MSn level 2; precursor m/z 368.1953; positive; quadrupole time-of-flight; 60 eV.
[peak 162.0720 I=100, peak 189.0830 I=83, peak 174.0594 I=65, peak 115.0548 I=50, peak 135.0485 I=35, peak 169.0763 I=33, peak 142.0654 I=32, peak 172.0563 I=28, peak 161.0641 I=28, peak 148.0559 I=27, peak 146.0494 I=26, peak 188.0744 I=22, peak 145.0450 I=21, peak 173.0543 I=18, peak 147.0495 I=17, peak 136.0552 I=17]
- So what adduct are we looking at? [M+H]+
- What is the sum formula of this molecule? C19H24F3N3O
- Functional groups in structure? tertiary amine, benzene ring, pyrazole, aryl fluoride
- Predicted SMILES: CC1(C)Cc2c(cnn2-c2ccccc2F)CN(CCOCC(F)F)C1
- Name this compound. 5-[2-(2,2-difluoroethoxy)ethyl]-1-(2-fluorophenyl)-7,7-dimethyl-1H,4H,5H,6H,7H,8H-pyrazolo[4,3-c]azepine
